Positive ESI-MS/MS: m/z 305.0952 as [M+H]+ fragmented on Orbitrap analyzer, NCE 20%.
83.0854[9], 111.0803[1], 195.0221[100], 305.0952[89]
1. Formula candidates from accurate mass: C13H18F2N2S2 (-0.1 ppm), C15H16N2O3S (-0.8 ppm), C13H18FO5P (+1.1 ppm), C7H18ClFN6O2S (-1.7 ppm), C10H17ClN6OS (+2.0 ppm); 32 CHNOPSFCl formulas within 5 ppm
2. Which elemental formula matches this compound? C15H16N2O3S
3. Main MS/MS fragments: 195.0221 C8H7N2O2S+, 83.0854 C6H11+
4. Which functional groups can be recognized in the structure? amide, benzene ring, thiazole
5. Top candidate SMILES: O=C(Nc1nc2cc3c(cc2s1)OCO3)C1CCCCC1
